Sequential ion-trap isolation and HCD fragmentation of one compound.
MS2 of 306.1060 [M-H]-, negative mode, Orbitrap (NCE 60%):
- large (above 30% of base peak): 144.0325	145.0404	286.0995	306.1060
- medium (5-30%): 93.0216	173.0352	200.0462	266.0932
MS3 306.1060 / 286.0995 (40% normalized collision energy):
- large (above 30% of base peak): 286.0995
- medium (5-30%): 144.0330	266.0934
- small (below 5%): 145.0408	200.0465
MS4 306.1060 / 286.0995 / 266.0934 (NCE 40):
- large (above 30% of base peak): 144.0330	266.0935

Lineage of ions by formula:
C15H14F2N3O2-, minus FH gives C15H13FN3O2-, minus FH gives C15H12N3O2-
Q: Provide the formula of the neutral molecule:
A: C15H15F2N3O2
Q: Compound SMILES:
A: O=C(c1ccc2c(=O)[nH]cnc2c1)N1CCC(C(F)F)CC1
